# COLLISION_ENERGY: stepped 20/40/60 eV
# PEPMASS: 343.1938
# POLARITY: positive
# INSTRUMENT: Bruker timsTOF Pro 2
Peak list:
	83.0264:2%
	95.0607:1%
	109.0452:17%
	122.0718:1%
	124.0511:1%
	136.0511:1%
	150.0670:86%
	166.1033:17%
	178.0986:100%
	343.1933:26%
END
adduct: [M+H]+
formula: C19H23FN4O
fragments: 178.0986 C9H12N3O+; 150.0670 C7H8N3O+; 109.0452 C7H6F+
groups: urea; benzene ring; pyrazole; aryl fluoride
smiles: Cn1nc(C2CCC2)cc1NC(=O)N(Cc1ccccc1F)C1CC1
name: 3-(3-cyclobutyl-1-methyl-1H-pyrazol-5-yl)-1-cyclopropyl-1-[(2-fluorophenyl)methyl]urea
